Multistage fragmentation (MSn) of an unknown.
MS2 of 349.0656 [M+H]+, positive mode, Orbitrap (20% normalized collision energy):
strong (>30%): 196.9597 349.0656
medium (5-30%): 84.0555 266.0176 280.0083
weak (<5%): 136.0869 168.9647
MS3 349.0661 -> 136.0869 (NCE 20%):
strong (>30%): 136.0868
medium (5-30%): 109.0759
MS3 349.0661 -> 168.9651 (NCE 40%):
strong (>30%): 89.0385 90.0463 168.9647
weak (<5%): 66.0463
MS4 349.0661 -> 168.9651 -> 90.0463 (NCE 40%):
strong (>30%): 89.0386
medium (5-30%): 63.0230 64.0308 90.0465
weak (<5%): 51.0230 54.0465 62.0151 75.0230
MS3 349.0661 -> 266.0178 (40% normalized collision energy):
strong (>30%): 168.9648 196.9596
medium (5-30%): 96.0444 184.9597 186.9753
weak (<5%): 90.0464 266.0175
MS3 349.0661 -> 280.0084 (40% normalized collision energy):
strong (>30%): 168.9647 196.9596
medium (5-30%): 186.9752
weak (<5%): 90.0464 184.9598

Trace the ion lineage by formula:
C15H18BrN4O+ -(C8H8BrNO)-> C7H10N3+
C15H18BrN4O+ -(C8H12N4O)-> C7H6Br+ -(Br)-> C7H6+
C15H18BrN4O+ -(C3H5N3)-> C12H13BrNO+
{"formula": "C15H17BrN4O", "smiles": "Cc1ccc(Br)cc1C(=O)N1CCCC1c1nncn1C"}
